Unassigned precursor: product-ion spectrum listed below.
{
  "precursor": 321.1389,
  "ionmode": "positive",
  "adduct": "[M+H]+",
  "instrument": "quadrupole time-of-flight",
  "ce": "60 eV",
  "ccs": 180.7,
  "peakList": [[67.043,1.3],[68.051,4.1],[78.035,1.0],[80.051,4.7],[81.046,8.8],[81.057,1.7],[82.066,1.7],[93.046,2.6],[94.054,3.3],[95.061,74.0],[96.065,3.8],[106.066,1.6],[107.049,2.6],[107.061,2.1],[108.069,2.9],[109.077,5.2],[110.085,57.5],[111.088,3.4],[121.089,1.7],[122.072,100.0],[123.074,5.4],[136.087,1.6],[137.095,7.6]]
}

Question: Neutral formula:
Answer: C15H20N4O2S
Question: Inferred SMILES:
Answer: CN(C)c1cccc(S(=O)(=O)Nc2ccc(N(C)C)nc2)c1
Question: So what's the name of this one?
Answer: 3-(dimethylamino)-N-[6-(dimethylamino)pyridin-3-yl]benzene-1-sulfonamide
